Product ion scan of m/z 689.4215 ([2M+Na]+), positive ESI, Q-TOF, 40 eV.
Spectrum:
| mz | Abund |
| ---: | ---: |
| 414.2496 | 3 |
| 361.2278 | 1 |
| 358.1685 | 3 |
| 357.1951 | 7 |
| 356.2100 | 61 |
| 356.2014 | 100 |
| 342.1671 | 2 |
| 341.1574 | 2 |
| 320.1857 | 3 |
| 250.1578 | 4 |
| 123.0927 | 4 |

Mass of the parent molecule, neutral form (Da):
333.2165
Formula:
C17H27N5O2
Annotated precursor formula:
C34H54N10NaO4+
Can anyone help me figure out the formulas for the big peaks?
123.0927 C7H11N2+
Assigned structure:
CN(CCC(=O)N1CCOCC1)C1CCCN(c2cccnn2)C1
